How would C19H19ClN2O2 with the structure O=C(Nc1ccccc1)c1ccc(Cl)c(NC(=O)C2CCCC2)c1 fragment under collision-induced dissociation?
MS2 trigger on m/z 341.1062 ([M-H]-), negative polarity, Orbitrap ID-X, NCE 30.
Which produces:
big peaks (above 30% of base peak): m/z 245.0477 [C13H10ClN2O-], 341.1051 [C19H18ClN2O2-]
mid-size peaks (5-30%): m/z 188.0289, 305.1279 [C19H17N2O2-]
